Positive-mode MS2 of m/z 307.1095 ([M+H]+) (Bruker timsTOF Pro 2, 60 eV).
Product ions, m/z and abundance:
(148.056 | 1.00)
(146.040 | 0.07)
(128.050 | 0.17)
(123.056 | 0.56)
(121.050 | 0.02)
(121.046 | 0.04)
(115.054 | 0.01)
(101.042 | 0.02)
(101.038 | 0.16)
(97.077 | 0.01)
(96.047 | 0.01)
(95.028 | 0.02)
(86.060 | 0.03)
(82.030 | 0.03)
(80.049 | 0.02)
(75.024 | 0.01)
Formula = C15H15FN2O4
Smiles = O=C(Cc1c[nH]c2cc(F)ccc12)NC1(C(=O)O)CCOC1
